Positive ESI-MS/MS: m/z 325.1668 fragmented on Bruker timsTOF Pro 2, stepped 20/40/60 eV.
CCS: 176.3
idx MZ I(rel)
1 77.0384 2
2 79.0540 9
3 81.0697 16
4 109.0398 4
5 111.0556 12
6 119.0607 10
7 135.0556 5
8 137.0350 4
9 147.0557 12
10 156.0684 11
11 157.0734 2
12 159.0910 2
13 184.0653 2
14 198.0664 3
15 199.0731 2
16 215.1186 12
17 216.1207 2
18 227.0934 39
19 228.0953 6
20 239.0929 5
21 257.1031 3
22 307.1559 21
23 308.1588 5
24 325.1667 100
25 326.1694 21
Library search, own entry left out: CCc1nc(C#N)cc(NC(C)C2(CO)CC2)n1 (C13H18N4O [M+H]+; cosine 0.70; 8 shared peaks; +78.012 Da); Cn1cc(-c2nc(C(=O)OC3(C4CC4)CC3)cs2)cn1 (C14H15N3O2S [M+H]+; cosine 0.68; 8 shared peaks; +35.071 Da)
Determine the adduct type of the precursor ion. [M+H]+
Neutral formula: C18H20N4O2
Rings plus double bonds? 11
Structure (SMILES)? COc1ccc(C(=O)Nc2ccccc2N2CC3CCC2C3)nn1
